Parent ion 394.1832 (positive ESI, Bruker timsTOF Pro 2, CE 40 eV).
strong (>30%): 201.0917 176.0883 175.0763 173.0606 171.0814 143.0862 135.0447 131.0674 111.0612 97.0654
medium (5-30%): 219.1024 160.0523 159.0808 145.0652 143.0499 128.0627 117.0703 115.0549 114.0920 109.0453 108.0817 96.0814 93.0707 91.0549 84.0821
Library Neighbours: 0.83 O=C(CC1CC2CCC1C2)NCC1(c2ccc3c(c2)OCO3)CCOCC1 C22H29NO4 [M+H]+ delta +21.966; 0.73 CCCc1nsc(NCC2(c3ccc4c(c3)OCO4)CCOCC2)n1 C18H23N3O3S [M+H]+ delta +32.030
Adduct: [M+H]+
Neutral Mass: 393.1752
Formula: C21H25F2NO4
Fragments: 176.0883 C8H12F2NO+; 131.0674 C7H9F2+; 97.0654 C6H9O+
Smiles: O=C(NCC1(c2ccc3c(c2)OCO3)CCOCC1)C1CCCC2C1C2(F)F
